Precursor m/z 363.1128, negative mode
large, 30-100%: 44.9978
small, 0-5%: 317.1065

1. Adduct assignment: [M+HCOO]-
2. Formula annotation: C15H18N4O2S
3. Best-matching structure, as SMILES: O=C(NCc1nccnc1-c1cccs1)NC1CCOCC1
4. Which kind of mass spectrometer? Orbitrap ID-X
5. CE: NCE 20%
